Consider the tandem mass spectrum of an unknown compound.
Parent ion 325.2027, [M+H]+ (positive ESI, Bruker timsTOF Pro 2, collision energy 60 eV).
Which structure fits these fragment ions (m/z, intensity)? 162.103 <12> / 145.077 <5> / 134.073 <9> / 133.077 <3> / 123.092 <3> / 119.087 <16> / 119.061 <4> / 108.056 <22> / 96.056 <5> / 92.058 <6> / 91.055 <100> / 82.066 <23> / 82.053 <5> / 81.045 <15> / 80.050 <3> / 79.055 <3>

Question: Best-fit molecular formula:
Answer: C19H24N4O
Question: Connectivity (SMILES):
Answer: CC(C)(NC(=O)C1CCN(c2cnccn2)CC1)c1ccccc1
